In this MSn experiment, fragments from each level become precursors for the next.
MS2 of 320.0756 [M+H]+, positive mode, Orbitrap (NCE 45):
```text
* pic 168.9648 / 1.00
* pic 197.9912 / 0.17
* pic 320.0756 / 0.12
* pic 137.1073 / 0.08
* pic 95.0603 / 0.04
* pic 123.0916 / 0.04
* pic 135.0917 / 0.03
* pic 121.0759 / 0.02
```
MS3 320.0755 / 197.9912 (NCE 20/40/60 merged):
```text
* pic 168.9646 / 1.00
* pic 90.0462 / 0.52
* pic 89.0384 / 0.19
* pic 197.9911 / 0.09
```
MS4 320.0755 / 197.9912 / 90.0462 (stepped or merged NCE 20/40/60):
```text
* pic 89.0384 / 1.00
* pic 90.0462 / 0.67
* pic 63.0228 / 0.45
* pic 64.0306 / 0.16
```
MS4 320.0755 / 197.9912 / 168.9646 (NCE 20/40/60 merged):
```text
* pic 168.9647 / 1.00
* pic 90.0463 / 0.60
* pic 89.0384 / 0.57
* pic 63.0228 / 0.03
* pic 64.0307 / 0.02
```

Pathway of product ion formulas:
C15H19BrN3+, minus C7H10N2 gives C8H9BrN+, minus CH3BrN gives C7H6+
C15H19BrN3+, minus C7H10N2 gives C8H9BrN+, minus CH3N gives C7H6Br+
{"formula": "C15H18BrN3", "smiles": "Cc1cnn(CC2CN(Cc3cccc(Br)c3)C2)c1"}
